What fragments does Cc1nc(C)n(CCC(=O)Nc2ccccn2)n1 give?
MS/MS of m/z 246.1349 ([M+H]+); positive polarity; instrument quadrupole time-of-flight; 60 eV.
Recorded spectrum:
strong (>30%): 78.0343 [C5H4N+] 95.0608 [C5H7N2+]
medium (5-30%): 98.0715 [C4H8N3+] 107.0603 [C6H7N2+]
weak (<5%): 121.0393 [C6H5N2O+] 131.0610 [C8H7N2+]
Collision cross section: 154.4
